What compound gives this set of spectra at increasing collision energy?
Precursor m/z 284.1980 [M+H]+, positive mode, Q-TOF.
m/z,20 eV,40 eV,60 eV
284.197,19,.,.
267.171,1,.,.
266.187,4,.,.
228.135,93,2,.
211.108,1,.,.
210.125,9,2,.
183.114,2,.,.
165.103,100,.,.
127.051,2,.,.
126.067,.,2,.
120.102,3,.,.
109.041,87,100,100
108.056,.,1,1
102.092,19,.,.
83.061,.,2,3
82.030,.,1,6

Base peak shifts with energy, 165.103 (C9H13N2O+) first, then 109.041 (C5H5N2O+) at the top of the ramp.
Fragments: 228.135 C10H18N3O3+; 165.103 C9H13N2O+; 109.041 C5H5N2O+; 102.092 C5H12NO+
Formula: C14H25N3O3
Smiles: C(=O)(NC(CC)(CO)CO)c1cnn(C(C)(C)C)c1C
